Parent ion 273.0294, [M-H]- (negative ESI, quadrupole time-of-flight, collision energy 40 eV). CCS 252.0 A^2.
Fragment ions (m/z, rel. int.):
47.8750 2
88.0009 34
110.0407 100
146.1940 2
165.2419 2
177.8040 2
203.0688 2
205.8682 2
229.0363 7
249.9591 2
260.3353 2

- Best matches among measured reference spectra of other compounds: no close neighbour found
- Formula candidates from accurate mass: C11H6F4N2O2 (+0.5 ppm), C8H7F5N2O3 (-3.7 ppm), C12H10N4S2 (+7.3 ppm); 46 CHNOPSFCl formulas within 10 ppm
- Predicted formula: C11H6F4N2O2
- What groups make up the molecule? carboxylic acid, benzene ring, pyrazole, trifluoromethyl, aryl fluoride
- Resolved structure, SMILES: O=C(O)c1cnn(-c2cccc(F)c2)c1C(F)(F)F
